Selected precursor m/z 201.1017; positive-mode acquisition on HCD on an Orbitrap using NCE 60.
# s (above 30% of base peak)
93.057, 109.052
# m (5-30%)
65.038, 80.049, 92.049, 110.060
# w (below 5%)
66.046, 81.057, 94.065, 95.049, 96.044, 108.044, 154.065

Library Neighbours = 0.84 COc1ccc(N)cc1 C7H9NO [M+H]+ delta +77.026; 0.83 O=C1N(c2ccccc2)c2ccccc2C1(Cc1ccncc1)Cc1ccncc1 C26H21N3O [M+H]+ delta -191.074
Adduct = [M+H]+
Formula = C12H12N2O
Smiles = Oc1ccccc1NCc1ccccn1
